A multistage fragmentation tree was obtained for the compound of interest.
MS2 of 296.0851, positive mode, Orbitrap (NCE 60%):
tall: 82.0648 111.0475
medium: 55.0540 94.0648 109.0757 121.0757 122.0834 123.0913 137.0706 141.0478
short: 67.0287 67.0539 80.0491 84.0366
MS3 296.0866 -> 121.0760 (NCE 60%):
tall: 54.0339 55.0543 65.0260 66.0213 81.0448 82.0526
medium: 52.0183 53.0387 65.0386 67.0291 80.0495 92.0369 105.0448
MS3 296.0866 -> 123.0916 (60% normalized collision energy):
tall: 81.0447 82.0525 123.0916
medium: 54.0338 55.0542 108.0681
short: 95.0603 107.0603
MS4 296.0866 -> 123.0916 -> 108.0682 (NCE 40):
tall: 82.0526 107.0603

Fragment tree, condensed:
C13H15FN3O2S+ -(C6H6FNO2S)-> C7H9N2+
C13H15FN3O2S+ -(C6H4FNO2S)-> C7H11N2+ -(CH3)-> C6H8N2+
1. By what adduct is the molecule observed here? [M+H]+
2. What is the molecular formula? C13H14FN3O2S
3. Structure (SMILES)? O=S(=O)(Nc1ccc(F)cc1)c1cn2c(n1)CCCC2
